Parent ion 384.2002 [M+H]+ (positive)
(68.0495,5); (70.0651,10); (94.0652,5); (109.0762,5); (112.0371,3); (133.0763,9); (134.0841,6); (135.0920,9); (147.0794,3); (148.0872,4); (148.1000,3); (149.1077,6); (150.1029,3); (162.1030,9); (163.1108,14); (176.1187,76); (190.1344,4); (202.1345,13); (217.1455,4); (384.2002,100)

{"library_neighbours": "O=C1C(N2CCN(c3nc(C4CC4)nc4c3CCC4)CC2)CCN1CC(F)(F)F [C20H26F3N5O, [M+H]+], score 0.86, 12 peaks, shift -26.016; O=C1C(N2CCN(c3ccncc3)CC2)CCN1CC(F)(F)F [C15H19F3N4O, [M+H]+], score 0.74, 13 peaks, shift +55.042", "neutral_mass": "383.1933", "formula": "C18H24F3N5O", "smiles": "Cc1cc(N2CCN(C3CCN(CC(F)(F)F)C3=O)CC2)nc(C2CC2)n1", "name": "3-[4-(2-cyclopropyl-6-methylpyrimidin-4-yl)piperazin-1-yl]-1-(2,2,2-trifluoroethyl)pyrrolidin-2-one", "instrument": "Orbitrap ID-X", "collision_energy": "NCE 20/60 merged"}
